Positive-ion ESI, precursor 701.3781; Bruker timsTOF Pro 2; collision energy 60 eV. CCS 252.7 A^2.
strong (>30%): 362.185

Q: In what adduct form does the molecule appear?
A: [2M+Na]+
Q: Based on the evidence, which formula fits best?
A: C20H25N3O2
Q: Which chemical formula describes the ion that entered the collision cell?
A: C40H50N6NaO4+
